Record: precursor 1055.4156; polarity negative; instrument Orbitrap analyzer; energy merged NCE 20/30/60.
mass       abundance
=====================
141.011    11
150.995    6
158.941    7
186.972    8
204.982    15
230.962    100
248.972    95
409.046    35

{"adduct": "[M-H]-", "formula": "C52H74Cl2O18", "fragments": "409.046 C16H19Cl2O8-, 248.972 C9H7Cl2O4-, 230.962 C9H5Cl2O3-, 204.982 C8H7Cl2O2-, 186.972 C8H5Cl2O-", "np_class": "Polyketides > Macrolides > Ansa macrolides", "name": "Fidaxomicin", "smiles": "CCc1c(Cl)c(O)c(Cl)c(O)c1C(=O)OC1C(C)OC(OCC2=CC=CCC(O)C(C)=CC(CC)C(OC3OC(C)(C)C(OC(=O)C(C)C)C(O)C3O)C(C)=CC(C)=CCC(C(C)O)OC2=O)C(OC)C1O", "main_family": "Micromonosporaceae"}
